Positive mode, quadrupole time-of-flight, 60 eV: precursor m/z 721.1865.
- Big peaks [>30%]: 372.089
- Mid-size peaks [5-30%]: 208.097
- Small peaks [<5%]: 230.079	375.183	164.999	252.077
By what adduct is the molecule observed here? [2M+Na]+
What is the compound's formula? C17H19NO5S
Best-matching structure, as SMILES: COc1cc(OC)cc(C(=O)NCCS(=O)(=O)c2ccccc2)c1
